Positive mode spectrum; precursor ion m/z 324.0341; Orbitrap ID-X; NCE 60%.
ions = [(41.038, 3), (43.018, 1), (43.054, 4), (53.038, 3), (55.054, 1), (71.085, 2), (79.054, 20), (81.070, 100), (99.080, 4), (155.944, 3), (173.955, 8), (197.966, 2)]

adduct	[M+H]+
formula	C13H14BrN3O2
fragments	99.080 C6H11O+, 81.070 C6H9+, 79.054 C6H7+
rdbe	8
smiles	CC1(C)CCC(c2nc(-c3ccc(Br)cn3)no2)O1
